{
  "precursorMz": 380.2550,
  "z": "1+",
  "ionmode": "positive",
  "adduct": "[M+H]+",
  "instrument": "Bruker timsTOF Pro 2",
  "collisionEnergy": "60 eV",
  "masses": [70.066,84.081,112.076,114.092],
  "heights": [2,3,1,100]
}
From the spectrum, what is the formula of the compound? C20H33N3O4
Determine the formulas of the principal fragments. 114.092 C6H12NO+
So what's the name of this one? (2S)-1-{7-cyclopropanecarbonyl-3-oxa-7,10-diazaspiro[5.6]dodecan-10-yl}-2-(morpholin-4-yl)propan-1-one
Inferred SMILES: CC(C(=O)N1CCN(C(=O)C2CC2)C2(CCOCC2)CC1)N1CCOCC1
